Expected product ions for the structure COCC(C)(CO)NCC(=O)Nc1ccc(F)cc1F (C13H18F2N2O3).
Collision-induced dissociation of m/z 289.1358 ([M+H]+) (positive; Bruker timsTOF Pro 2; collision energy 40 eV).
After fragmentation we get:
70.066 (0.08) | 71.049 (0.07) | 73.064 (0.18) | 82.065 (0.11) | 85.065 (0.20) | 103.076 (0.08) | 110.039 (0.04) | 130.047 (1.00) | 132.102 (0.05) | 132.105 (0.03) | 142.047 (0.91) | 182.079 (0.03)
